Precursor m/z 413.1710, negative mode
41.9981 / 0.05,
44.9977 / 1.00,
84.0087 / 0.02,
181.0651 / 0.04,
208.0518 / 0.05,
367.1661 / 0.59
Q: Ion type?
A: [M+HCOO]-
Q: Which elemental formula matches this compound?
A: C21H24N2O4
Q: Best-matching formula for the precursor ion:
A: C22H25N2O6-
Q: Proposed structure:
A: C1(CC(N)=O)CN(C(=O)c2cc(OC)ccc2-c2ccccc2C)CC1O
Q: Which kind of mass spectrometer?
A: Orbitrap ID-X
Q: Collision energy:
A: NCE 15/20/60 merged
